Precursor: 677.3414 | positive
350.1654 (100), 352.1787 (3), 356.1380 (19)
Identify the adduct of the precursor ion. [2M+Na]+. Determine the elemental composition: C16H23F2N3O2. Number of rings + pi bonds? 6. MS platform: Bruker timsTOF Pro 2. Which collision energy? 20 eV. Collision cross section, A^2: 262.5.
